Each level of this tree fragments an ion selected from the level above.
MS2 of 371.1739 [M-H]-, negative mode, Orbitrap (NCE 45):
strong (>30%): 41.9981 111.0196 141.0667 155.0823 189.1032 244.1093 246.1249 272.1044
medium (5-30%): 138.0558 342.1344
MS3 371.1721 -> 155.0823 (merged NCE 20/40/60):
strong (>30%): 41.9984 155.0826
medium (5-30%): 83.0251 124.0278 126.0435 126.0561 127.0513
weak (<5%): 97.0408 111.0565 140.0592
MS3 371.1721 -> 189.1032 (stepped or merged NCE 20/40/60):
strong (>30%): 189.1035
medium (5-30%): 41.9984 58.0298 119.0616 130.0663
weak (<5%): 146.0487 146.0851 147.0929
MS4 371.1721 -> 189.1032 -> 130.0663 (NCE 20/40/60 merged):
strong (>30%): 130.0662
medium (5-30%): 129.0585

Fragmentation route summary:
C19H23N4O4- -(C12H12N2O2)-> C7H11N2O2-
C19H23N4O4- -(C8H10N2O3)-> C11H13N2O- -(C2H5NO)-> C9H8N-
Which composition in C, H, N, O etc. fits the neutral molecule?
C19H24N4O4
Q: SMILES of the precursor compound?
CCC1(C)NC(=O)N(CC(=O)Nc2ccc3c(c2)CCCN3C(C)=O)C1=O
